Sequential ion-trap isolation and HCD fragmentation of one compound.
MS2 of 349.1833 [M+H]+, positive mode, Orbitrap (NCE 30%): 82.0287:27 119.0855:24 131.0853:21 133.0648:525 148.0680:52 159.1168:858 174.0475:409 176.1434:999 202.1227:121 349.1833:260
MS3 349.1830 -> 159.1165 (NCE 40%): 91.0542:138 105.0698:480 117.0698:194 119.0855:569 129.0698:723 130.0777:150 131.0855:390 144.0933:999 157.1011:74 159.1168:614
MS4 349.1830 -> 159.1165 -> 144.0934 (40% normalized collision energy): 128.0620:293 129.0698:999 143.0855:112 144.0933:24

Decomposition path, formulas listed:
C18H23F2N4O+ -(C6H8F2N4O)-> C12H15+ -(CH3)-> C11H12+
Formula	C18H22F2N4O
Smiles	n1cc(NC(=O)N2CCC(c3cc(C)cc(C)c3)C2)cn1CC(F)F
